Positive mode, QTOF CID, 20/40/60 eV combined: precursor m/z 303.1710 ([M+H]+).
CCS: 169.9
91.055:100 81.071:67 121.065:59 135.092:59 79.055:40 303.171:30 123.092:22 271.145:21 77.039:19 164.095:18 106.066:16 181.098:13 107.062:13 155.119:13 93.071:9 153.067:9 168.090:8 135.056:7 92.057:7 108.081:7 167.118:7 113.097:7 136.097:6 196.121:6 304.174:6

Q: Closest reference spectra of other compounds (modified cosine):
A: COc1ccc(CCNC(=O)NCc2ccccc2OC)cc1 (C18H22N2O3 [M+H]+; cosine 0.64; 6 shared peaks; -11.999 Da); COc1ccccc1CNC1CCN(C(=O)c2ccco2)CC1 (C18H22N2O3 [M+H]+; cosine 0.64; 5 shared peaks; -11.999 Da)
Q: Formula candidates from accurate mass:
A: C8H24FN6O3P (+1.9 ppm), C17H22N2O3 (+2.3 ppm), C15H27O4P (-3.2 ppm), C14H26ClF3O (+4.3 ppm), C13H26F3O2P (+4.9 ppm); 21 CHNOPSFCl formulas within 10 ppm
Q: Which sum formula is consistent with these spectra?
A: C17H22N2O3
Q: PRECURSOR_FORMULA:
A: C17H23N2O3+
Q: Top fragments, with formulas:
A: 121.065 C8H9O+; 91.055 C7H7+; 81.071 C6H9+
Q: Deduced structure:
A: COCC1(c2noc(COc3ccccc3C)n2)CCCC1
